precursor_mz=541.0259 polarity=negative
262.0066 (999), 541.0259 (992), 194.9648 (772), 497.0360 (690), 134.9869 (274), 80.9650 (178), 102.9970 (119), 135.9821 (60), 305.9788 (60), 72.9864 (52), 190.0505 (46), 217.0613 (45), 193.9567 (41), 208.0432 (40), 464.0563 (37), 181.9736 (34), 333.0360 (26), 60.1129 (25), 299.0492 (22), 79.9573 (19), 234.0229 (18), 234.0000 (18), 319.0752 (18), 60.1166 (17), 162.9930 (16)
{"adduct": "[M-H]-", "formula": "C18H18N6O8S3", "fragments": "497.0360 C17H17N6O6S3-; 194.9648 C2H3N4O3S2-; 80.9650 HO3S-", "class": "Lactams / Beta lactams", "groups": "carboxylic acid, amide, lactam, alcohol, sulfonic acid, thioether, benzene ring", "smiles": "O=C(O)C1=C(CSc2nnnn2CS(=O)(=O)O)CSC2C(NC(=O)C(O)c3ccccc3)C(=O)N12", "name": "Cefonicid", "instrument": "Orbitrap ID-X", "collision_energy": "NCE 20"}
